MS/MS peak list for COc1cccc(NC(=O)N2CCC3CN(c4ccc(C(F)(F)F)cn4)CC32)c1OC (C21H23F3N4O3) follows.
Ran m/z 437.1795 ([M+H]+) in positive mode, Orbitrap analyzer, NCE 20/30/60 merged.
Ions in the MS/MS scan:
<pre>
284.1006 (999)
437.1794 (186)
256.1053 (162)
258.1210 (136)
213.0632 (128)
94.0647 (100)
96.0803 (99)
214.0584 (95)
242.0533 (66)
175.0475 (62)
239.0788 (60)
82.0647 (54)
241.0944 (52)
110.0596 (45)
227.0789 (33)
230.0535 (32)
122.0596 (27)
187.0474 (27)
79.0538 (27)
163.0473 (25)
</pre>
